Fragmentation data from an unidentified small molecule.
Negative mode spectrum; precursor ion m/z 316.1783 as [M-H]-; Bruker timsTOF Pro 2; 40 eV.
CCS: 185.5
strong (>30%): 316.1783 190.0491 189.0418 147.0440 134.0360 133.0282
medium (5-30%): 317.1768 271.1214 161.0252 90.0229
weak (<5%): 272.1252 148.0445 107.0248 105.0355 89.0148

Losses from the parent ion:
C2H7N (dimethylamine or ethylamine) to 271.1214
Formula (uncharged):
C16H23N5O2
What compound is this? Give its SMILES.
CN(C)C1(CNC(=O)c2ccc3[nH]c(=O)[nH]c3n2)CCCCC1
